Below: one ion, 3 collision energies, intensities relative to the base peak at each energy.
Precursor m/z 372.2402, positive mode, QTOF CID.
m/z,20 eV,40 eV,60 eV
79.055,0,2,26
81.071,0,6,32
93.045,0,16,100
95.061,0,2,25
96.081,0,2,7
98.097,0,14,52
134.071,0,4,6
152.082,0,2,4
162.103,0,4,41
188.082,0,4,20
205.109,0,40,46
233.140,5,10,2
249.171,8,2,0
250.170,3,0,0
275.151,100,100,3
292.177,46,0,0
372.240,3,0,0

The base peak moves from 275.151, C14H19N4O2+, at the lowest energy to 93.045, C5H5N2+, at the highest.
Adduct: [M+H]+
Fragments: 292.177 C14H22N5O2+, 275.151 C14H19N4O2+, 205.109 C10H13N4O+, 188.082 C10H10N3O+, 162.103 C9H12N3+, 98.097 C6H12N+, 95.061 C5H7N2+, 93.045 C5H5N2+
Formula: C20H29N5O2
Smiles: CC(=O)N(Cc1cncnc1)C1CCCN(C(=O)NC2C=CCCC2)CC1
